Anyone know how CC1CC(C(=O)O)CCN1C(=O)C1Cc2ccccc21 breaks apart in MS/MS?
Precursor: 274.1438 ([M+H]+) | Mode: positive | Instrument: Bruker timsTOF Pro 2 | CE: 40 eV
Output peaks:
High (over 30%): [96.081 [C6H10N+], 105.071 [C8H9+]]
Mid (5 to 30%): [77.039 [C6H5+], 79.055 [C6H7+], 103.055 [C8H7+], 132.081 [C9H10N+], 142.086 [C7H12NO2+], 246.149 [C15H20NO2+]]
Ion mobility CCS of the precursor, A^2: 163.5
